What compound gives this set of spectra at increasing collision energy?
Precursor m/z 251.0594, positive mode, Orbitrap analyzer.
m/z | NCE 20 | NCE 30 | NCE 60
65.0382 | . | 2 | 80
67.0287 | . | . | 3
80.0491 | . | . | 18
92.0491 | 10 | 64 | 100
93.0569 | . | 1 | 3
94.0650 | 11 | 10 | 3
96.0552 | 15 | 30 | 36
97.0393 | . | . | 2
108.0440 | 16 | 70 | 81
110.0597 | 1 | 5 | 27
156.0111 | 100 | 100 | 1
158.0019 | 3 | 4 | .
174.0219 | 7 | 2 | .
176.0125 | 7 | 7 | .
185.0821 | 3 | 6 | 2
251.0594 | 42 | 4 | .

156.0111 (C6H6NO2S+) dominates at low energy and 92.0491 (C6H6N+) at high energy.
Which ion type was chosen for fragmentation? [M+H]+. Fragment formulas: 156.0111 C6H6NO2S+; 96.0552 C4H6N3+; 94.0650 C6H8N+; 92.0491 C6H6N+. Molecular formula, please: C10H10N4O2S. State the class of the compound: Benzene and substituted derivatives / Benzenesulfonamides. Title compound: sulfadiazine. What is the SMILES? Nc1ccc(S(=O)(=O)Nc2ncccn2)cc1.
